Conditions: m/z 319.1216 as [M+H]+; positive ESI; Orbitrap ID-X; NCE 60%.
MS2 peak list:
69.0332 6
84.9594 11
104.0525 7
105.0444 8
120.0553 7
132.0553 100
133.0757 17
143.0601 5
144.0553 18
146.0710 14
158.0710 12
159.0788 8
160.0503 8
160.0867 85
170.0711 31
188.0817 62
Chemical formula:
C15H18N4O2S
Functional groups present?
amide; aniline nitrogen; nitrile; thioether; pyridine; morpholine
Structural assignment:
N#Cc1cccnc1N1CCOC(C(=O)N2CCSCC2)C1
